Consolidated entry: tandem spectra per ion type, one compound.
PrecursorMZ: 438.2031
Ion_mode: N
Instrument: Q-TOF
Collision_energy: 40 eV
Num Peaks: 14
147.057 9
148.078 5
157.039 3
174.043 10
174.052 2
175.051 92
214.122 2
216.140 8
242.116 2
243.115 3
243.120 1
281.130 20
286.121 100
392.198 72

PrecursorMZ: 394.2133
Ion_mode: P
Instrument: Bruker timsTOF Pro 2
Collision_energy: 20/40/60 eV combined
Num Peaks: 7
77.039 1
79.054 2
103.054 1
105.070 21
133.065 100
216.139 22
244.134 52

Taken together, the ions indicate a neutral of 393.2049 from 438.2031 as [M+HCOO]-; 393.2060 from 394.2133 as [M+H]+.
Question: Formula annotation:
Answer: C23H27N3O3
Question: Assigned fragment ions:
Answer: from the [M+HCOO]- precursor, 392.198 C23H26N3O3-; 286.121 C15H16N3O3-; 216.140 C14H18NO-; 175.051 C9H7N2O2-; 147.057 C8H7N2O-
Question: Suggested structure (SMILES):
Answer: N1(C(=O)c2cc(C)cc(C)c2)CCCCC1C(=O)NCc1cccc(C(N)=O)c1
Question: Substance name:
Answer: N-[(3-carbamoylphenyl)methyl]-1-(3,5-dimethylbenzoyl)piperidine-2-carboxamide
